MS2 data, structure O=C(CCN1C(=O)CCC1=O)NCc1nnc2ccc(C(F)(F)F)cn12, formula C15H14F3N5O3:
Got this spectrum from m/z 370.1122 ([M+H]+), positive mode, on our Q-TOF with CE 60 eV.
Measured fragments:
ProductMz:
200.0434; 188.0435; 146.0217; 141.0263; 126.0152; 161.0322; 152.0312; 172.0381
Abund:
100; 99; 70; 16; 12; 12; 11; 9
annotation:
C8H5F3N3+; C7H5F3N3+; -; -; -; -; -; -
